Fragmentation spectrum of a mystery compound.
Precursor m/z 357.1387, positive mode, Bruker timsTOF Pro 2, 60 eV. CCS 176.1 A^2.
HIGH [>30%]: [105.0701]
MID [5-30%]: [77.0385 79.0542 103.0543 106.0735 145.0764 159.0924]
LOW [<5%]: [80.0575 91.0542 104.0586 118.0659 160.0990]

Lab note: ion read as [M+H]+, so M = 357.1387 - 1.0073 = 356.1314 Da.
Accurate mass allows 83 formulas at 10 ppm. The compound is C18H20N4O2S (+2.0 ppm, 11 rings plus double bonds).
Interpretation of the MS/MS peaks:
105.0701 C8H9+, loss of C10H12N4O2S
103.0543 C8H7+, loss of C10H14N4O2S
91.0542 C7H7+, loss of C11H14N4O2S; benzyl/tropylium
79.0542 C6H7+, loss of C12H14N4O2S
77.0385 C6H5+, loss of C12H16N4O2S; phenyl
Pretty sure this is 1-(2,6-dimethylphenyl)-5-{[(4-methylphenyl)methanesulfonyl]methyl}-1H-1,2,3,4-tetrazole, C18H20N4O2S, SMILES Cc1ccc(CS(=O)(=O)Cc2nnnn2-c2c(C)cccc2C)cc1.
